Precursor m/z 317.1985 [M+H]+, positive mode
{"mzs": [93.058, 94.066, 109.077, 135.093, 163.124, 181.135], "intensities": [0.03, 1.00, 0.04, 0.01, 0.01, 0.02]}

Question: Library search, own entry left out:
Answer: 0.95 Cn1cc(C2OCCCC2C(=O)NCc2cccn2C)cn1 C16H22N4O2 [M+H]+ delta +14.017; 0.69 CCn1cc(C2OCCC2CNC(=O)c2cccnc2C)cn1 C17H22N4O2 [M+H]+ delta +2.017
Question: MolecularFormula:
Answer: C17H24N4O2
Question: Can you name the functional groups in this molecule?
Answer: amide, pyrazole
Question: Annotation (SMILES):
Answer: CCn1cc(C2OCCCC2C(=O)NCc2cccn2C)cn1
Question: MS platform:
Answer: Bruker timsTOF Pro 2
Question: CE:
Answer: 40 eV
Question: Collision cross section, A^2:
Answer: 169.7
